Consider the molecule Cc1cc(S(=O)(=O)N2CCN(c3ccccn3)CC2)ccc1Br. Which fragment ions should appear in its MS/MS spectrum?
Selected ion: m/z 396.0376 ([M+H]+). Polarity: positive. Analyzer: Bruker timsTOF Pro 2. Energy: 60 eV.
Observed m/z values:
67.0423|2;78.0342|25;79.0422|6;80.0496|5;94.0532|5;95.0612|100;107.0612|24;119.0610|8;
121.0771|17;133.0771|10
Collision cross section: 181.7
